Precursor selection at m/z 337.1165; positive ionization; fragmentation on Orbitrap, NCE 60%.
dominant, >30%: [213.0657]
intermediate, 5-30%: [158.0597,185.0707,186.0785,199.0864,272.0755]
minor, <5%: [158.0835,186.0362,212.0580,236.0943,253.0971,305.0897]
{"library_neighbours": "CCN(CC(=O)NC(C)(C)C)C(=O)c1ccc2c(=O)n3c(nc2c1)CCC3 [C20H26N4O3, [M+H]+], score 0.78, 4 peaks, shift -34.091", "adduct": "[M+H]+", "candidate_formulas": "C10H15F3N8S (-0.1 ppm), C17H15F3N2O2 (+2.0 ppm), C9H22F2N4O3S2 (-2.7 ppm), C16H20ClF3O2 (-3.5 ppm), C15H20N4OS2 (+4.1 ppm); 43 CHNOPSFCl formulas within 5 ppm", "formula": "C17H15F3N2O2", "smiles": "COc1ccc(-c2cccnc2)cc1NC(=O)C1(C(F)(F)F)CC1"}
